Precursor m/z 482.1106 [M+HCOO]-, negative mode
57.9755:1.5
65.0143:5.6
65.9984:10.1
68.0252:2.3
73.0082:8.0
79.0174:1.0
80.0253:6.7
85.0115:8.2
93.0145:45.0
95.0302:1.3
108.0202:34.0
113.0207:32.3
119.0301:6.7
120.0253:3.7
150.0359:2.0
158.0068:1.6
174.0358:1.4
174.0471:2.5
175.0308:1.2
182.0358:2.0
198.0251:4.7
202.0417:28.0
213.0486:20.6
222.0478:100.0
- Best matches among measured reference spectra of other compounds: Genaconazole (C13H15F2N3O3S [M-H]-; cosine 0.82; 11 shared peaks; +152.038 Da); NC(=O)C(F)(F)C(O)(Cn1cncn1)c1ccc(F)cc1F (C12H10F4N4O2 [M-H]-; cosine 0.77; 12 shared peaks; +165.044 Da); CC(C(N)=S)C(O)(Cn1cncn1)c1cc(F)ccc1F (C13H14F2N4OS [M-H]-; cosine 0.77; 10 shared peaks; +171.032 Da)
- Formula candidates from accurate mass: C22H17F2N5OS (+0.5 ppm), C17H12F5N9 (-2.7 ppm), C14H30ClFN3O3PS2 (-3.4 ppm), C19H23F4NO2S2 (+4.0 ppm), C14H16ClF4N9O (+4.9 ppm); 122 CHNOPSFCl formulas within 5 ppm
- Proposed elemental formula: C22H17F2N5OS
- Mass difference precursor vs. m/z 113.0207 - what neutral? C17H15N5O3S
- Assign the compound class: Phenylpropanes
- List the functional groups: alcohol, nitrile, benzene ring, thiazole, aryl fluoride
- Assigned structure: CC(c1nc(-c2ccc(C#N)cc2)cs1)C(O)(Cn1cncn1)c1cc(F)ccc1F
- Which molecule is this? Isavuconazole
- Which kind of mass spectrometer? Orbitrap ID-X, MSn scans merged into one pseudo-MS2
- Energy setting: NCE 15/20/40/60 merged
